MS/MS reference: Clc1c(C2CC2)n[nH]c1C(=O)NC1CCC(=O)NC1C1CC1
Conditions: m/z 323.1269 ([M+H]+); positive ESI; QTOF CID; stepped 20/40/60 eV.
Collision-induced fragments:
{"MZ": [77.040, 79.055, 86.964, 87.001, 91.055, 93.071, 94.068, 95.086, 96.081, 110.097, 112.980, 121.065, 137.108, 138.092, 169.017, 186.044, 278.106, 305.117, 306.101, 323.128], "I": [25, 4, 2, 3, 4, 8, 2, 3, 3, 12, 2, 6, 3, 65, 100, 18, 6, 7, 14, 15], "ion": ["C6H5+", "C6H7+", "", "", "C7H7+", "C7H9+", "", "C7H11+", "C6H10N+", "C7H12N+", "", "C8H9O+", "C8H13N2+", "C8H12NO+", "C7H6ClN2O+", "C7H9ClN3O+", "C14H17ClN3O+", "C15H18ClN4O+", "C15H17ClN3O2+", "C15H20ClN4O2+"]}
